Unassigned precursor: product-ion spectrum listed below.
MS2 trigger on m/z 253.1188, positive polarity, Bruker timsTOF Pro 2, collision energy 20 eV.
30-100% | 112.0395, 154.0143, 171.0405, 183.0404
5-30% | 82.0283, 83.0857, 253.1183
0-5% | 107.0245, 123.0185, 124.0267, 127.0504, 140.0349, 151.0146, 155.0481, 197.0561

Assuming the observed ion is [M+H-H2O]+, M is 253.1188 + 17.0033 = 270.1221 Da.
Within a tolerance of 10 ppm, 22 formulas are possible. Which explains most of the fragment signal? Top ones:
C11H24FO2PS +0.8 ppm, 61%
C12H18N2O5 +1.9 ppm, 100%
C10H20F2N2O2S +2.7 ppm, 82%
C13H14N6O -3.0 ppm, 63%
C7H19ClN6O3 +5.1 ppm, 65%
m/z 112.0395 fits C12H18N2O5 (as C5H6NO2+) and rules out C10H20F2N2O2S.
Formula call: C12H18N2O5 | +1.9 ppm | RDBE 5
Explained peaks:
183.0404 C7H7N2O4+, loss of C5H10
171.0405 C6H7N2O4+, loss of C6H10
154.0143 C6H4NO4+, loss of C6H13N
112.0395 C5H6NO2+, loss of C7H11NO2
83.0857 C6H11+, loss of C6H6N2O4
Proposed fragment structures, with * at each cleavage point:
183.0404 *CNC(=O)c1cc(C(=O)OC)on1
171.0405 *NC(=O)c1cc(C(=O)OC)on1
154.0143 *C(=O)c1cc(C(=O)OC)on1
112.0395 *C(=O)NCC(O)C(*)C
In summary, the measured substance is CC(CC)C(O)CNC(=O)c1cc(C(=O)OC)on1, of composition C12H18N2O5.
